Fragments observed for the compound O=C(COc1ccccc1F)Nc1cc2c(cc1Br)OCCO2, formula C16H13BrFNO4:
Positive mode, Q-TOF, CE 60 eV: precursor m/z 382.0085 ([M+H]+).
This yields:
- 192.0664 ... 166
- 164.0713 ... 1000
- 163.0631 ... 90 (C9H9NO2+)
- 150.0560 ... 254
- 137.0597 ... 266 (C8H9O2+)
- 136.0527 ... 128
- 136.0402 ... 296
- 135.0324 ... 164
- 125.0406 ... 104 (C7H6FO+)
- 120.0455 ... 92
- 108.0445 ... 213
- 107.0371 ... 114
- 97.0448 ... 192 (C6H6F+)
- 95.0371 ... 145
- 95.0294 ... 128 (C6H4F+)
- 77.0384 ... 141 (C6H5+)
